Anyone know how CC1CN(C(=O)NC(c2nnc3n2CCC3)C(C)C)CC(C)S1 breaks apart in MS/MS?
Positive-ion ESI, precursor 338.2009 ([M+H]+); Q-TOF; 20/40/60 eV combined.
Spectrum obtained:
<moz>109.0638 110.0716 115.0577 122.0717 123.0789 136.0748 136.0874 149.0956 164.1188 207.1248 338.2014</moz>
<height>2 6 2 4 2 3 5 2 57 100 10</height>
